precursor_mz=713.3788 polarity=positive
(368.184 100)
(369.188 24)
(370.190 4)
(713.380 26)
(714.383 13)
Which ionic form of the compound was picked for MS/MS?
[2M+Na]+
Composition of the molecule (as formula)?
C20H27NO4
Which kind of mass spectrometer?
Bruker timsTOF Pro 2
Which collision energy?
20 eV
CCS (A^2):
284.6
